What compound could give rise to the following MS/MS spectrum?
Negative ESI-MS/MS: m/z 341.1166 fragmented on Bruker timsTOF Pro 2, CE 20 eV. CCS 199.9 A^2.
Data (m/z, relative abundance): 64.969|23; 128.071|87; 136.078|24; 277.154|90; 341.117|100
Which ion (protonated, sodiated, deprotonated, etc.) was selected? [M-H]-
neutral_monoisotopic_mass: 342.1249
What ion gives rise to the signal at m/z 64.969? HO2S-
Top-ranked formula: C15H22N2O5S
What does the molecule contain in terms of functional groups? amide; sulfonamide; furan
Q: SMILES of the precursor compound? C1C(CS(=O)(=O)NCc2ccco2)CN1C(=O)C1CCOCC1
